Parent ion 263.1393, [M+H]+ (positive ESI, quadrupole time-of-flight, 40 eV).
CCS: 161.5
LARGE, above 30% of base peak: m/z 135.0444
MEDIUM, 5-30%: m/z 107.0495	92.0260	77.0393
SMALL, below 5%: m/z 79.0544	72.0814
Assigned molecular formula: C14H18N2O3. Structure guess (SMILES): COc1ccc(C(=O)NCC(=O)N2CCCC2)cc1.
